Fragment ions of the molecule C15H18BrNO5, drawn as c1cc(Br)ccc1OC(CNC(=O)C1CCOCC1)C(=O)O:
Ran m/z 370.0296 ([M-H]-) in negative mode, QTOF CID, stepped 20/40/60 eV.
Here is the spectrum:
mz	RelativeIntensity	annotation
198.077	1.00	C9H12NO4-
370.030	0.61	C15H17BrNO5-
170.945	0.41	C6H4BrO-
128.072	0.33	C6H10NO2-
154.087	0.19	C8H12NO2-
78.919	0.12	Br-
129.055	0.05
124.076	0.05	C7H10NO-
Ion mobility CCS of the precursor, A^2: 184.6
